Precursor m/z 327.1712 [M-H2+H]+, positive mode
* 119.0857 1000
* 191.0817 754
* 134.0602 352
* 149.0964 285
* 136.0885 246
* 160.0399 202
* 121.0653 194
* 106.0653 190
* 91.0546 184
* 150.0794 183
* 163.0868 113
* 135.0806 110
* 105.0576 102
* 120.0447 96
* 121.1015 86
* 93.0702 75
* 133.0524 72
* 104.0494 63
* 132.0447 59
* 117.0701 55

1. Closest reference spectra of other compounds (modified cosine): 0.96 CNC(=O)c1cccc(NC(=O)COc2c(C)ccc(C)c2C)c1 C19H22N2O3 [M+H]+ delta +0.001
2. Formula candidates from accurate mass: C19H24N2O3 (+2.7 ppm), C13H25N6O2P (+5.8 ppm), C15H30ClFO4 (-6.4 ppm); 38 CHNOPSFCl formulas within 10 ppm
3. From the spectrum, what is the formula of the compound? C19H24N2O3
4. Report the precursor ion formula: C19H23N2O3+
5. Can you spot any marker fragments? 91.0546 = benzyl/tropylium
6. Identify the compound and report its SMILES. Cc1ccc(C)c(C(C)NC(=O)CCCNC(=O)c2ccco2)c1
7. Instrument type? Bruker timsTOF Pro 2
8. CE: 40 eV
9. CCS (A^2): 192.6
